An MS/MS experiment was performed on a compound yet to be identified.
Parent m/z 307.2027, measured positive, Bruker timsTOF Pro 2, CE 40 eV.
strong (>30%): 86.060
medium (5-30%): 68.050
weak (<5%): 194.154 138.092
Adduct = [M+H]+
Formula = C17H26N2O3
Smiles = CC(C)(C)c1ccc(OCCNC(=O)C2CC(O)CN2)cc1
